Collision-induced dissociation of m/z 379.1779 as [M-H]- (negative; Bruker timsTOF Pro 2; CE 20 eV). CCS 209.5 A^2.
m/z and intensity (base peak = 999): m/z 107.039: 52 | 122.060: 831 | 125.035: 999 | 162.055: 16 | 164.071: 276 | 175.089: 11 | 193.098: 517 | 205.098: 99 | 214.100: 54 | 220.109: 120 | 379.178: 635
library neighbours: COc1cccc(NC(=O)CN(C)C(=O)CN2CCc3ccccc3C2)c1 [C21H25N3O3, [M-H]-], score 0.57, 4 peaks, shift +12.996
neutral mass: 380.1848
formula: C21H24N4O3
name: 2-({[3-(4-ethylphenyl)-1,2,4-oxadiazol-5-yl]methyl}(methyl)amino)-N-(3-methoxyphenyl)acetamide
smiles: CCc1ccc(-c2noc(CN(C)CC(=O)Nc3cccc(OC)c3)n2)cc1
